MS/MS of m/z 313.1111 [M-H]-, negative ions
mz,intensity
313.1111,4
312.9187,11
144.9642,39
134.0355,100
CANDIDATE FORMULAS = C16H15FN4O2 (+1.5 ppm), C9H23N4O4PS (+2.0 ppm), C15H20ClFN2O2 (-4.3 ppm); 21 CHNOPSFCl formulas within 5 ppm
FORMULA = C16H15FN4O2
PRECURSOR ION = C16H14FN4O2-
SMILES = N(Cc1ccc(F)cc1)C(=O)CCn1ccn2nccc2c1=O
NAME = N-[(4-fluorophenyl)methyl]-3-{4-oxo-4H,5H-pyrazolo[1,5-a]pyrazin-5-yl}propanamide
INSTRUMENT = Orbitrap ID-X
COLLISION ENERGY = 20% (normalized)
